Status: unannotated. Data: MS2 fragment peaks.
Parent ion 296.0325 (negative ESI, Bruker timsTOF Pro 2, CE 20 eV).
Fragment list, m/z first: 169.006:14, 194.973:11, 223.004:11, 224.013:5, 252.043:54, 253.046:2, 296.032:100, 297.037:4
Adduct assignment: [M-H]-. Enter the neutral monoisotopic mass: 297.0404. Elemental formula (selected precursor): C13H11ClNO5-. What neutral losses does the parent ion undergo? CO2 (carbon dioxide) to 252.043. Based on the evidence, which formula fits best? C13H12ClNO5. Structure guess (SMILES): O=C(NC1(C(=O)O)CC1)c1cc(Cl)c2c(c1)OCCO2. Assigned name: 1-(8-chloro-2,3-dihydro-1,4-benzodioxine-6-amido)cyclopropane-1-carboxylic acid.
